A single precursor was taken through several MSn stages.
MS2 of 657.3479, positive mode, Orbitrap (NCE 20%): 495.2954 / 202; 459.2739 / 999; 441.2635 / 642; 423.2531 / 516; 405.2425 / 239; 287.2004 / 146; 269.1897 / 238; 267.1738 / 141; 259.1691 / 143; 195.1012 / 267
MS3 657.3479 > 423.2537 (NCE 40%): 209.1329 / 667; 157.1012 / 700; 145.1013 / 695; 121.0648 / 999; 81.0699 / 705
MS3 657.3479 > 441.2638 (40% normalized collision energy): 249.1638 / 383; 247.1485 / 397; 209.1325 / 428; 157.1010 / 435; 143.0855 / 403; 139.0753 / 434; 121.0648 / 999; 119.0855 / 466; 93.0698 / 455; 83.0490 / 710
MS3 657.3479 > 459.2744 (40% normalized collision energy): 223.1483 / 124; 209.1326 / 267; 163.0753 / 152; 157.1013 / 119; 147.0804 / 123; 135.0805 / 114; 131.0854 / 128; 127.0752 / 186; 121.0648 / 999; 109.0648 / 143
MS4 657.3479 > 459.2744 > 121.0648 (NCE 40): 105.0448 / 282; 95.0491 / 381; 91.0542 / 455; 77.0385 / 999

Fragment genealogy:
C33H53O13+ -(C6H18O9)-> C27H35O4+
C33H53O13+ -(C6H16O8)-> C27H37O5+
C33H53O13+ -(C6H14O7)-> C27H39O6+ -(C19H30O5)-> C8H9O+
- Precursor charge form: [M+H]+
- Anyone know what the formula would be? C33H52O13
- What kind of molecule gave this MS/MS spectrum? Steroidal glycosides
- Write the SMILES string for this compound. C1C(O)CC2=CCC3C4CC(O)C(C(C)(O)C(=O)C5CC5(CO)COC5OC(CO)C(O)C(O)C5O)C4(C)CC(O)C3C2(C)C1O
